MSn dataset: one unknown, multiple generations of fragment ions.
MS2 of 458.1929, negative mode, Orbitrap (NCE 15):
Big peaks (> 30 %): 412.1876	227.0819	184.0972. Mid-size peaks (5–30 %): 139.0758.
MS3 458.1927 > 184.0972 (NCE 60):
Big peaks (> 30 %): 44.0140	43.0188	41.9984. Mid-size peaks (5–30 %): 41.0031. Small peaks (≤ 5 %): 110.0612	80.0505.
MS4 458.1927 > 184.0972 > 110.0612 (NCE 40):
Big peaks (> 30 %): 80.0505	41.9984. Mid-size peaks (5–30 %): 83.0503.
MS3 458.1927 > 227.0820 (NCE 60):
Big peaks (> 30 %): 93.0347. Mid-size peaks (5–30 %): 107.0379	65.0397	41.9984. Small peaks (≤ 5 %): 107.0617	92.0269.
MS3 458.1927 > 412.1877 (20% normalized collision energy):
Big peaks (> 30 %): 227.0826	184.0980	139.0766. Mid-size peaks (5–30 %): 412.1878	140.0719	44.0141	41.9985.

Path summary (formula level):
C23H28N3O7- -(C14H14N2O4)-> C9H14NO3- -(C3H6O2)-> C6H8NO-
C23H28N3O7- -(C10H17NO5)-> C13H11N2O2-
C23H28N3O7- -(CH2O2)-> C22H26N3O5-
Q: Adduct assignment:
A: [M+HCOO]-
Q: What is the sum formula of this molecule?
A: C22H27N3O5
Q: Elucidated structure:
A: NC(=O)c1ccccc1Oc1ccc(NC(=O)NC(CCO)C2CCOCC2)cc1
